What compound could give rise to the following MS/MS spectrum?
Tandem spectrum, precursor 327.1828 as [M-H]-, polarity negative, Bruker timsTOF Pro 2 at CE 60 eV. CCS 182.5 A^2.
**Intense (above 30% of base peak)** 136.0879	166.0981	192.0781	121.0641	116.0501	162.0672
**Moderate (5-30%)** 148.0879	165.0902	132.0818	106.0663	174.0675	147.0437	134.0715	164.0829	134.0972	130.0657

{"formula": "C18H24N4O2", "groups": "amide; benzene ring", "smiles": "CCN(C(=O)Cc1nnc(C2CCOCC2)[nH]1)c1ccccc1C"}
